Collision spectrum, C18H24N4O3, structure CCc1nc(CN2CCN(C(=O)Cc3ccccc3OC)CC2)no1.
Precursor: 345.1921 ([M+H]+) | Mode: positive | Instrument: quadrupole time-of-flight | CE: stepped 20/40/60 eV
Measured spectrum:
> 70.067 ... 3
> 91.055 ... 57
> 93.071 ... 6
> 99.093 ... 68
> 121.066 ... 64
> 197.141 ... 64
> 247.145 ... 100
> 345.193 ... 45
CCS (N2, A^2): 186.2
